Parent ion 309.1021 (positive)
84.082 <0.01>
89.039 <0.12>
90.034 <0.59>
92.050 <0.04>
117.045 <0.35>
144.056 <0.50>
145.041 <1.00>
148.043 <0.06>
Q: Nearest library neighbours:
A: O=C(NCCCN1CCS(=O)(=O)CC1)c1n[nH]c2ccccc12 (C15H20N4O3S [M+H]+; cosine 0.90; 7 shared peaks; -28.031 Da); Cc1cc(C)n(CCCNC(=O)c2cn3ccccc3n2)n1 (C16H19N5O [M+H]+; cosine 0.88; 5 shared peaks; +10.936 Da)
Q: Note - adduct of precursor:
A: [M+H]+
Q: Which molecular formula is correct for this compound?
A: C13H16N4O3S
Q: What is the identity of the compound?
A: N-[2-(1,1-dioxo-1lambda6,2-thiazolidin-2-yl)ethyl]-1H-indazole-3-carboxamide
Q: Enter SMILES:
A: O=C(NCCN1CCCS1(=O)=O)c1n[nH]c2ccccc12
Q: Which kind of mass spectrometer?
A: Bruker timsTOF Pro 2
Q: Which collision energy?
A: 60 eV
Q: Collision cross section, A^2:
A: 165.3
